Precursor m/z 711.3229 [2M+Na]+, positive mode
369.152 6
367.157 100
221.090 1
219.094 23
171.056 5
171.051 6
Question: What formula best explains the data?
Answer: C18H24N4OS
Question: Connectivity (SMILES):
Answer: CCc1csc(C2CCCN(C(=O)NCc3ncccc3C)C2)n1
Question: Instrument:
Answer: Bruker timsTOF Pro 2
Question: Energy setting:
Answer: 40 eV
Question: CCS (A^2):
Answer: 266.0
